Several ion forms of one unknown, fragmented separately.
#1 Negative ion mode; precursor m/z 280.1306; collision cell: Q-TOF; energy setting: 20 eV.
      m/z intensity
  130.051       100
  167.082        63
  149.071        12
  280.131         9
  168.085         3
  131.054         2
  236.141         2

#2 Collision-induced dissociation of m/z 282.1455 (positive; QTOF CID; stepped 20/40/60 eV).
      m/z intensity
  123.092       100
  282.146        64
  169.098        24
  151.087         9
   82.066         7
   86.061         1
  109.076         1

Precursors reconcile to 281.1379 from 280.1306 as [M-H]-; 281.1382 from 282.1455 as [M+H]+.
{"formula": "C13H19N3O4", "fragments": "from the [M-H]- precursor, 149.071 C8H9N2O-, 130.051 C5H8NO3-", "smiles": "Cc1nn(C)c(C)c1CC(=O)N1CCOCC1C(=O)O", "name": "4-[2-(1,3,5-trimethyl-1H-pyrazol-4-yl)acetyl]morpholine-3-carboxylic acid"}
